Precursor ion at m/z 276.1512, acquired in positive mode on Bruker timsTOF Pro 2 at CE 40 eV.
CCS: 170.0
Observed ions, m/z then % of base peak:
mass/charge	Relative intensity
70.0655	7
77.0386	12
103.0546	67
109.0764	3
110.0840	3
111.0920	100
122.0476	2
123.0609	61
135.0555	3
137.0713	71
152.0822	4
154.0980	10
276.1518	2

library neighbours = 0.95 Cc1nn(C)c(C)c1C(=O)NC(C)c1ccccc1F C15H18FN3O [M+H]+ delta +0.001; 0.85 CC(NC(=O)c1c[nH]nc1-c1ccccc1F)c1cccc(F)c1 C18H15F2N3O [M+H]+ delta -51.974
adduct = [M+H]+
neutral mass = 275.1434
formula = C15H18FN3O
smiles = Cc1nn(C)c(C)c1C(=O)NC(C)c1cccc(F)c1
